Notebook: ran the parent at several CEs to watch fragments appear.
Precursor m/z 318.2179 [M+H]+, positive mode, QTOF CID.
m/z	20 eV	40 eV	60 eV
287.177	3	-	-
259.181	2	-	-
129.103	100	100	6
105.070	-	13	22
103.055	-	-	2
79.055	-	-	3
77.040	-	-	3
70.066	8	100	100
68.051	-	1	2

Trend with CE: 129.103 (C6H13N2O+) dominant early, 70.066 (C4H8N+) dominant late.
1. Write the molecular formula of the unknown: C18H27N3O2
2. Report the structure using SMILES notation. CCC(Cc1ccc(C)cc1)NC(=O)N1CCCC1C(=O)NC
